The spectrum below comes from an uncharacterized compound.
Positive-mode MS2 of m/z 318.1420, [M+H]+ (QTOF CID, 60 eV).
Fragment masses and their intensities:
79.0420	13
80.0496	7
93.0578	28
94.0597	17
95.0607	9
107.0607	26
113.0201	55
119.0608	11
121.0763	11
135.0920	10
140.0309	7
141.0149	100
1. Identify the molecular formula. C17H17F2N3O
2. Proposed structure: c1cnccc1N1CCN(C(=O)c2ccc(F)c(F)c2)C(C)C1
